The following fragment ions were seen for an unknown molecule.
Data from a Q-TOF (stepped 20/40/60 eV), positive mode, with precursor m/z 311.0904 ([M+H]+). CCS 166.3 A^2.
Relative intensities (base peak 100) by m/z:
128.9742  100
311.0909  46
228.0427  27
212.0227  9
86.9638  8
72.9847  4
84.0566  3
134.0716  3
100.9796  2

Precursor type [M+H]+; M(neutral) = 311.0904 - 1.0073 = 310.0831 Da.
Against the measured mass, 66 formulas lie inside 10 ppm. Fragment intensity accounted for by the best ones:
C12H15N4O4P +0.1 ppm, 100%
C13H15ClN4O3 -0.5 ppm, 100%
C8H16Cl2N8O +2.3 ppm, 98%
C9H16FN4O5P -3.6 ppm, 100%
The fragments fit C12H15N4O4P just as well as C13H15ClN4O3, but the true formula is C13H15ClN4O3 (-0.5 ppm, RDBE 8).
Observed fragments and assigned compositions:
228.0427 C10H11ClNO3+, loss of C3H5N3
134.0716 C7H8N3+, loss of C6H8ClNO3
128.9742 C5H2ClO2+, loss of C8H14N4O
84.0566 C3H6N3+, loss of C10H10ClNO3
72.9847 C3H2Cl+, loss of C10H14N4O3
Annotation: COC1CC(c2nncn2C)N(C(=O)c2ccoc2Cl)C1, C13H15ClN4O3
